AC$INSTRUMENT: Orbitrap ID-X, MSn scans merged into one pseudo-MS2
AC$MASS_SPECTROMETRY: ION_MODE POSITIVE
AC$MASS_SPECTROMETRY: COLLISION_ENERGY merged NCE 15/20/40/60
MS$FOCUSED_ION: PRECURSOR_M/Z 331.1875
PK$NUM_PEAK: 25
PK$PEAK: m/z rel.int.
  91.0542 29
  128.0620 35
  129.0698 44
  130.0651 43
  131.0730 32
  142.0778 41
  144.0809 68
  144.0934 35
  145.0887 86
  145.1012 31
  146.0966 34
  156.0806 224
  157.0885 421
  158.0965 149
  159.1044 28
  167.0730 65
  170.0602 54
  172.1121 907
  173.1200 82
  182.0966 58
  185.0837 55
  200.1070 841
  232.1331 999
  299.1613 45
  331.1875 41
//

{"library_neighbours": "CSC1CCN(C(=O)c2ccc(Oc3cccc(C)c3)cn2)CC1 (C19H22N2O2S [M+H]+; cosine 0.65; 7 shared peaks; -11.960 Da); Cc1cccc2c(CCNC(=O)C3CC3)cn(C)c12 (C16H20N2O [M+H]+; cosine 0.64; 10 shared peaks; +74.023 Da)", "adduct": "[M+H]+", "formula": "C16H22N6O2", "precursor_ion": "C16H23N6O2+", "rdbe": "9", "smiles": "COC(=O)N1CCCC(Nc2nnn(C)n2)c2cc(C)cc(C)c21"}
